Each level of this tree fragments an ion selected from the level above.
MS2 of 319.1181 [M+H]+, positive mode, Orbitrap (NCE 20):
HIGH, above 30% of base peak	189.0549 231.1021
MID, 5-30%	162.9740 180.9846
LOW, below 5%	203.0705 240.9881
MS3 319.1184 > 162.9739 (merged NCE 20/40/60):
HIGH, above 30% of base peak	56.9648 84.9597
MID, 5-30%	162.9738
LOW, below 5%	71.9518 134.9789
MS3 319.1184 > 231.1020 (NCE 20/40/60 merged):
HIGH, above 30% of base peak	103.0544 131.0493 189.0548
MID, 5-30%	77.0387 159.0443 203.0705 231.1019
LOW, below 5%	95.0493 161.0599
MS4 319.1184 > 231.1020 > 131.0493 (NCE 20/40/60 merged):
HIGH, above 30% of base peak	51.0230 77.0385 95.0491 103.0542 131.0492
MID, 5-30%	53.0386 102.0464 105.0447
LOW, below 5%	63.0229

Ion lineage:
C17H19O6+ -(C3H4O3)-> C14H15O3+ -(C5H8O2)-> C9H7O+
1. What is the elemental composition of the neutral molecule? C17H18O6
2. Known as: Hainanmurpanin
3. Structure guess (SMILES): COc1ccc2ccc(=O)oc2c1C(OC(C)=O)C(=O)C(C)C
4. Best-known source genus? Murraya
